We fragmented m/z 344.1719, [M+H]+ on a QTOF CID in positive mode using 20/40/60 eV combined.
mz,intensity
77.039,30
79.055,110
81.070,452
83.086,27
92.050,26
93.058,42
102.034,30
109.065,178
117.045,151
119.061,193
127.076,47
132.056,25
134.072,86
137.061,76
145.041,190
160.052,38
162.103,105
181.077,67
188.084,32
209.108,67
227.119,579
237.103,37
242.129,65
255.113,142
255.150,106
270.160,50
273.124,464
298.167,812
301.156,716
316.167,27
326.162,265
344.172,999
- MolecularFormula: C17H21N5O3
- Molecular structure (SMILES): CCn1nnnc1-c1cccc(NC(=O)C2CCC(C(=O)O)CC2)c1
